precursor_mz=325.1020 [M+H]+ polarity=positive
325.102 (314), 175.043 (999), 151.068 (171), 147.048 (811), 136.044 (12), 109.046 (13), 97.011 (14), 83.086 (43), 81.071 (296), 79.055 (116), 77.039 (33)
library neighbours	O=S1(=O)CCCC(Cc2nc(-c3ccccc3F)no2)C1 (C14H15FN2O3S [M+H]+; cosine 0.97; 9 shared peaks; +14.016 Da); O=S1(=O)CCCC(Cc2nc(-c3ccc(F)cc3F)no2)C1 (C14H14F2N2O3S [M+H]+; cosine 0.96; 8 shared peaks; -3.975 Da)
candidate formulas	C15H17FN2O3S (+1.0 ppm), C8H17F4N4O3P (-8.4 ppm), C8H18ClN8O2P (-9.8 ppm); 73 CHNOPSFCl formulas within 10 ppm
formula	C15H17FN2O3S
precursor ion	C15H18FN2O3S+
smiles	Cc1ccc(F)c(-c2noc(CC3CCCS(=O)(=O)C3)n2)c1
name	3-{[3-(2-fluoro-5-methylphenyl)-1,2,4-oxadiazol-5-yl]methyl}-1lambda6-thiane-1,1-dione
instrument	Bruker timsTOF Pro 2
collision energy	20/40/60 eV combined
ccs	169.3
